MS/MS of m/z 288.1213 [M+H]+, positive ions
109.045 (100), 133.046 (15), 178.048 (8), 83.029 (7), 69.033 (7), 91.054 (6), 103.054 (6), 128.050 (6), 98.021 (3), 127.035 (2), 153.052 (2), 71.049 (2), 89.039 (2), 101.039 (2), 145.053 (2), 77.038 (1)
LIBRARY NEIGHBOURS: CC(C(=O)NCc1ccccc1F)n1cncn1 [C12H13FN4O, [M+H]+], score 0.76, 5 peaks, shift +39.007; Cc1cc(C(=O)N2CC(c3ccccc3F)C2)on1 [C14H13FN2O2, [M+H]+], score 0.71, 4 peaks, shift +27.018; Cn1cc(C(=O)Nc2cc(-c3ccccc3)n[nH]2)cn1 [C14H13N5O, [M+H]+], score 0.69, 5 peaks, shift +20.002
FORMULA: C14H16F3NO2
GROUPS: amide; benzene ring; trifluoromethyl
SMILES: C(F)(F)(F)C(Cc1ccccc1)NC(=O)C1CCOC1
NAME: N-(1,1,1-trifluoro-3-phenylpropan-2-yl)oxolane-3-carboxamide
INSTRUMENT: Bruker timsTOF Pro 2
COLLISION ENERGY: 60 eV
CCS: 155.0
